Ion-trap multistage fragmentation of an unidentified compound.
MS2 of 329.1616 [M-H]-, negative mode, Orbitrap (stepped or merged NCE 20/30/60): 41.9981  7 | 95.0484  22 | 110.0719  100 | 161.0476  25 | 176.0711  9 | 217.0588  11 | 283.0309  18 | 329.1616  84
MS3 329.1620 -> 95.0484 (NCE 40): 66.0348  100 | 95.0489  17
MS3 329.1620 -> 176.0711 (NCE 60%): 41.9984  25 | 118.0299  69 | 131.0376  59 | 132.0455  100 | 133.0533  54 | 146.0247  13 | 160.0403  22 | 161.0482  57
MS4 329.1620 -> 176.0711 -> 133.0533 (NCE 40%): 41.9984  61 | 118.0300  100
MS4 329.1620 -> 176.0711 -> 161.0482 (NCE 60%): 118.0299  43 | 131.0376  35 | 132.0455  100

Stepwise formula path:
C17H21N4O3- -(C13H16NO3)-> C4H5N3-
C17H21N4O3- -(C7H11N3O)-> C10H10NO2- -(C2H3O)-> C8H7NO-
C17H21N4O3- -(C7H11N3O)-> C10H10NO2- -(CH3)-> C9H7NO2-
Formula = C17H22N4O3
Name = N-(1,3-dimethyl-1H-pyrazol-5-yl)-6,7-dimethoxy-1,2,3,4-tetrahydroisoquinoline-2-carboxamide
Smiles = COc1cc2c(cc1OC)CN(C(=O)Nc1cc(C)nn1C)CC2
